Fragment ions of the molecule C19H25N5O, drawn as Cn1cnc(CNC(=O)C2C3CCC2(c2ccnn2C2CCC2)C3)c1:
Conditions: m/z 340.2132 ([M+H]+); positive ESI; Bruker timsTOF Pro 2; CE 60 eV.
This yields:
| m/z | rel. int. | ion |
|---|---|---|
| 68.050 | 7 |  |
| 77.039 | 2 | C6H5+ |
| 81.045 | 3 | C4H5N2+ |
| 95.061 | 100 | C5H7N2+ |
| 131.061 | 3 | C8H7N2+ |
| 133.077 | 7 | C8H9N2+ |
| 147.092 | 2 | C9H11N2+ |
CCS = 187.5
